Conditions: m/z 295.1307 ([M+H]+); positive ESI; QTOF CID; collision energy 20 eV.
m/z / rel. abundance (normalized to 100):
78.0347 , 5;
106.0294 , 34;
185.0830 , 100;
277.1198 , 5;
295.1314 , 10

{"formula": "C15H14N6O", "smiles": "Cc1ccc(-n2nc(C)cc2NC(=O)c2cccnc2)nn1"}
